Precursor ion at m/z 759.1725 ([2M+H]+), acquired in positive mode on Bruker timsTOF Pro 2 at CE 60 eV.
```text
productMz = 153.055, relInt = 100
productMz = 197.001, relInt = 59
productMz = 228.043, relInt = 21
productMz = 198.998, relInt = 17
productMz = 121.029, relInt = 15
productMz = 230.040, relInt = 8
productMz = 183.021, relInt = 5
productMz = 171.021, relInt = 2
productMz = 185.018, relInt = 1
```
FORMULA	C18H18ClNO6
PRECURSOR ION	C36H37Cl2N2O12+
FRAGMENTS	228.043 C10H11ClNO3+, 197.001 C9H6ClO3+, 153.055 C8H9O3+
SMILES	c1(C)oc(CN(C)C(=O)c2cc(Cl)c3c(c2)OCCO3)cc1C(=O)OC
